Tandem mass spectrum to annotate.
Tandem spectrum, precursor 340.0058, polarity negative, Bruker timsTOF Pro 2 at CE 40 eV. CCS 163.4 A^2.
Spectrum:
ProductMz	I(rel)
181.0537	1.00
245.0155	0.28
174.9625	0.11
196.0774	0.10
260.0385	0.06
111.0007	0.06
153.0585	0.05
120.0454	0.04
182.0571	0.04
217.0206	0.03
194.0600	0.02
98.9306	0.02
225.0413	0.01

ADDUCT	[M-H]-
NEUTRAL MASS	341.0125
PRECURSOR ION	C14H11ClNO5S-
FRAGMENTS	260.0385 C13H10NO3S-, 245.0155 C12H7NO3S-, 174.9625 C6H4ClO2S-, 120.0454 C7H6NO-, 111.0007 C6H4Cl-
FORMULA	C14H12ClNO5S
RDBE	9
GROUPS	carboxylic acid; phenol; aniline nitrogen; sulfonamide; benzene ring; aryl chloride
NAME	3-chloro-4-[(3-hydroxyphenyl)(methyl)sulfamoyl]benzoic acid
SMILES	CN(c1cccc(O)c1)S(=O)(=O)c1ccc(C(=O)O)cc1Cl
